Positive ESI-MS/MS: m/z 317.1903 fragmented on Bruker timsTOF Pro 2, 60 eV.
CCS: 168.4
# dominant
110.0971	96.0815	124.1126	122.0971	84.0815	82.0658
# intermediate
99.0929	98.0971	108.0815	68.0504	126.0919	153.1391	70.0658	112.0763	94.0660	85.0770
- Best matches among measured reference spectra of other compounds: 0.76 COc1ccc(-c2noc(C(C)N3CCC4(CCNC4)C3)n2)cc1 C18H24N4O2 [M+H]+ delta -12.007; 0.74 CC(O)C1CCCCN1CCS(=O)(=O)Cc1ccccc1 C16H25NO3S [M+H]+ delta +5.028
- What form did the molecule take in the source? [M+H]+
- Neutral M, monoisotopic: 316.1821
- Possible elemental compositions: C20H25FO2 (-2.6 ppm), C15H28N2O3S (+3.0 ppm), C8H25FN8O2S (+7.9 ppm), C14H27F3O4 (-9.9 ppm); 22 CHNOPSFCl formulas within 10 ppm
- Give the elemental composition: C15H28N2O3S
- Product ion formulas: 124.1126 C8H14N+, 122.0971 C8H12N+, 110.0971 C7H12N+, 99.0929 C5H11N2+, 98.0971 C6H12N+, 96.0815 C6H10N+, 84.0815 C5H10N+, 82.0658 C5H8N+
- Number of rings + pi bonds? 3
- SMILES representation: CC(C)(C(=O)N1CCCN(C2CCCC2)CC1)S(C)(=O)=O
- Compound: 1-(4-cyclopentyl-1,4-diazepan-1-yl)-2-methanesulfonyl-2-methylpropan-1-one
